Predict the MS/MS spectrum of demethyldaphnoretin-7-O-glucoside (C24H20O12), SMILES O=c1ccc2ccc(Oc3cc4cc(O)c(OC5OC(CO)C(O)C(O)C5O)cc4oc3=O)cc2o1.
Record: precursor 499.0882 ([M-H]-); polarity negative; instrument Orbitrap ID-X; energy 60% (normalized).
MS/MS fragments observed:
[147.0081 (94), 161.0237 (144), 163.0030 (218), 164.0108 (547), 190.9979 (243), 192.0056 (1000), 237.0551 (95), 265.0498 (125), 281.0450 (329), 293.0450 (61), 309.0395 (85), 337.0349 (790)]
